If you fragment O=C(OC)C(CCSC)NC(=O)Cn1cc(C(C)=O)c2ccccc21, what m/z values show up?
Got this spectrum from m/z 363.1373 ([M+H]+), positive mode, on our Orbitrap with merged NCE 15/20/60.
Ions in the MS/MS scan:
130.0652 = 100 (C9H8N+)
168.0809 = 20
172.0759 = 26 (C11H10NO+)
200.0706 = 22 (C12H10NO2+)
213.1025 = 20 (C13H13N2O+)
261.1056 = 34 (C14H17N2OS+)
273.1236 = 14 (C15H17N2O3+)
321.1268 = 60 (C16H21N2O3S+)
